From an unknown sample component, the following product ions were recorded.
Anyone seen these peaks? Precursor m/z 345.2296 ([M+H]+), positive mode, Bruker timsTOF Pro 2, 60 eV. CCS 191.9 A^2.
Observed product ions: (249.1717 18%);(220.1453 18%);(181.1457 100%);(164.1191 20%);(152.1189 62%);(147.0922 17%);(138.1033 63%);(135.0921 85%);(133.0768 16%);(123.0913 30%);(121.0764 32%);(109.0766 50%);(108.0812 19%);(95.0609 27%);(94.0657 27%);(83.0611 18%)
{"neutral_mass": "344.2212", "fragments": "181.1457 C9H17N4+; 152.1189 C8H14N3+; 138.1033 C7H12N3+; 135.0921 C8H11N2+; 109.0766 C6H9N2+", "formula": "C19H28N4O2", "groups": "amide, pyrrolidine, imidazole", "smiles": "Cn1cncc1C1CN(C(=O)CC2CCC2)CC1CNC(=O)C1CC1", "name": "N-{[(3R,4S)-1-(2-cyclobutylacetyl)-4-(1-methyl-1H-imidazol-5-yl)pyrrolidin-3-yl]methyl}cyclopropanecarboxamide"}
